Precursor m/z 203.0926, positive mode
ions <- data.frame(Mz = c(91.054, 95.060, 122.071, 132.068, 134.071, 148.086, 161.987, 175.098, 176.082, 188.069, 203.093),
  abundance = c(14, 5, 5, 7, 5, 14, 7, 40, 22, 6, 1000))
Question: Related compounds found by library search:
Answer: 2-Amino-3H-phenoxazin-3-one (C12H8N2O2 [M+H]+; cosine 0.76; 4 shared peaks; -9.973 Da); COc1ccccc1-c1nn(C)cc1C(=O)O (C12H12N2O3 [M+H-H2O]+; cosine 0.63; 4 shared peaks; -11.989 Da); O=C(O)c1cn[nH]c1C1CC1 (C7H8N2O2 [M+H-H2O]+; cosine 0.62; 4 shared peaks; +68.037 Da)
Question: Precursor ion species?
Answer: [M+H-H2O]+
Question: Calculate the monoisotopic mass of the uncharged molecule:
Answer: 220.0960
Question: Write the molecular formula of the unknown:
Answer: C10H12N4O2
Question: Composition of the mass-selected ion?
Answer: C10H11N4O+
Question: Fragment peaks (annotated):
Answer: 175.098 C9H11N4+
Question: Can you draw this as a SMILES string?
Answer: Cc1cnn(-c2c(C(=O)O)c(C)nn2C)c1
Question: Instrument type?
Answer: Orbitrap ID-X
Question: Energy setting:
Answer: NCE 20%
